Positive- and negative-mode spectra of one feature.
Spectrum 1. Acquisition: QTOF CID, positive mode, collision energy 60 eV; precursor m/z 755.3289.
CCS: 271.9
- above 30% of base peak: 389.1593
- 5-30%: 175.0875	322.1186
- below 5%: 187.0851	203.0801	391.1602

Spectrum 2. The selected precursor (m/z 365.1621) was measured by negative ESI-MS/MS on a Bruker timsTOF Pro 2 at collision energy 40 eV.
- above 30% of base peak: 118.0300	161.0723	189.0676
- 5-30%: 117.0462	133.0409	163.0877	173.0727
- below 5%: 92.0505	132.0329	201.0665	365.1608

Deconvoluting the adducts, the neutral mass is 366.1698 from 755.3289 as [2M+Na]+, 366.1694 from 365.1621 as [M-H]-.
Question: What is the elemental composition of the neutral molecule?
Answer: C20H22N4O3
Question: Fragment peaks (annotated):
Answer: from the [M-H]- precursor, 189.0676 C10H9N2O2-; 163.0877 C9H11N2O-; 161.0723 C9H9N2O-; 133.0409 C7H5N2O-; 118.0300 C7H4NO-
Question: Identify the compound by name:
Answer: N-ethyl-3-[2-(3-ethyl-2-oxo-2,3-dihydro-1H-1,3-benzodiazol-1-yl)acetamido]benzamide
Question: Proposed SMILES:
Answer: CCNC(=O)c1cccc(NC(=O)Cn2c(=O)n(CC)c3ccccc32)c1
